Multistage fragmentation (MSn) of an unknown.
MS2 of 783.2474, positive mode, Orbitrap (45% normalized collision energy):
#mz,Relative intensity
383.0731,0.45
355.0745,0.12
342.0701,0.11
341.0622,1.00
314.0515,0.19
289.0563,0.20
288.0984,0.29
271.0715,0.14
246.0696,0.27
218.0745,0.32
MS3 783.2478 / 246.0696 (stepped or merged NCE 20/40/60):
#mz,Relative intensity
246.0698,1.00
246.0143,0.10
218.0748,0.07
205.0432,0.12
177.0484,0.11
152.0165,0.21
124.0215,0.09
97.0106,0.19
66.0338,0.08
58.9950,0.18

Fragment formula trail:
C39H40ClN8O6S+, minus C27H28ClN5O5 gives C12H12N3OS+
{"adduct": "[M+H]+", "formula": "C39H39ClN8O6S", "smiles": "Cc1sc2c(c1C)C(c1ccc(Cl)cc1)=NC(CC(=O)NCCCCCC(=O)NCc1cccc3c1C(=O)N(C1CCC(=O)NC1=O)C3=O)c1nnc(C)n1-2", "name": "PROTAC BET Degrader-10"}
